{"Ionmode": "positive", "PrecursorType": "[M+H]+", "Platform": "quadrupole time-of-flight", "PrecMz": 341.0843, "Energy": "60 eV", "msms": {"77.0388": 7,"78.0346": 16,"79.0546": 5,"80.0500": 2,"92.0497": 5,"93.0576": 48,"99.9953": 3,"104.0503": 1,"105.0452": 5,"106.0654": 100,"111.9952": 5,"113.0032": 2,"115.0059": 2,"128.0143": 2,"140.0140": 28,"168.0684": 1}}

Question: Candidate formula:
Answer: C14H17ClN4O2S
Question: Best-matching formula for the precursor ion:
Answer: C14H18ClN4O2S+
Question: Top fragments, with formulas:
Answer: 106.0654 C7H8N+; 93.0576 C6H7N+; 78.0346 C5H4N+
Question: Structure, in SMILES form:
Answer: CCNc1ncc(S(=O)(=O)NCCc2cccnc2)cc1Cl
